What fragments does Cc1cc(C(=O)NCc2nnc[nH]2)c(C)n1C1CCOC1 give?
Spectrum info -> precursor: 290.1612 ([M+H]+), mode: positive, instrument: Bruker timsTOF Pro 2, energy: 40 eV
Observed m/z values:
**LOW ABUNDANCE (0-5%)** 53.0258, 201.1017 [C12H13N2O+]
**LESS ABUNDANT (5-30%)** 71.0492 [C4H7O+], 77.0381 [C6H5+], 122.0668, 123.0920 [C7H11N2+], 175.0780
**ABUNDANT (30-100%)** 122.0616 [C7H8NO+], 192.1024 [C11H14NO2+]
